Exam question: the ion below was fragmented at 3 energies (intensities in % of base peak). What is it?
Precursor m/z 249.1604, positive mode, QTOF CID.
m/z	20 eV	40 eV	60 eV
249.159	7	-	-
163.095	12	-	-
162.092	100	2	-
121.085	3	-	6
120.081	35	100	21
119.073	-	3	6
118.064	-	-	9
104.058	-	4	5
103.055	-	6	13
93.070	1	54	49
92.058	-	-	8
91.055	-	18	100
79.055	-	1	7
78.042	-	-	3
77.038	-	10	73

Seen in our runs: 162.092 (C10H12NO+) tops the low-energy scan, 91.055 (C7H7+) tops the high-energy scan.
adduct	[M+H]+
formula	C14H20N2O2
smiles	CC(=O)NCc1ccc(CN2CCOCC2)cc1
